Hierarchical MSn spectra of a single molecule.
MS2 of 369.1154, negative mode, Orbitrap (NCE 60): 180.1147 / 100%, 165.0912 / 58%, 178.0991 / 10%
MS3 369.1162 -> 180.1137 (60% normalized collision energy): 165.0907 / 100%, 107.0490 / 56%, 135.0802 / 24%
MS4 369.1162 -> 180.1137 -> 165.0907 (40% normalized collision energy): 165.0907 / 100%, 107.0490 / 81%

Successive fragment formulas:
C16H22ClN4O2S- -(C7H8ClNOS)-> C9H14N3O- -(CH3)-> C8H11N3O-
Adduct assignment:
[M+Cl]-
Which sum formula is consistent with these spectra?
C16H22N4O2S
Output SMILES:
CC(NC(=O)Nc1cc(C2CCCOC2)nn1C)c1cccs1
